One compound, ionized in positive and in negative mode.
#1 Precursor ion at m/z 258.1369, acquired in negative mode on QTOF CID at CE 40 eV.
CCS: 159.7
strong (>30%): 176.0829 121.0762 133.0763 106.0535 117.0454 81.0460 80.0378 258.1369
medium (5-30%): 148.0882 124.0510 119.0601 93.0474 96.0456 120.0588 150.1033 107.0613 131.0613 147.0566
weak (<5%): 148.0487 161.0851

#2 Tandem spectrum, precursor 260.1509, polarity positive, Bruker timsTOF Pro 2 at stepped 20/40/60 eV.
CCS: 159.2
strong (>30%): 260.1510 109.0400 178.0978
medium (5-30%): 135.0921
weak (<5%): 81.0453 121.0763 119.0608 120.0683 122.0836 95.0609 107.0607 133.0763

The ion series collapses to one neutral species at 259.1442 from 258.1369 as [M-H]-; 259.1436 from 260.1509 as [M+H]+.
FORMULA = C13H17N5O
FRAGMENTS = from the [M-H]- precursor, 176.0829 C9H10N3O-; 133.0763 C8H9N2-; 121.0762 C7H9N2-; 117.0454 C7H5N2-; 106.0535 C6H6N2-
SMILES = Cn1nccc1C(=O)N1CCCC(c2ncc[nH]2)C1
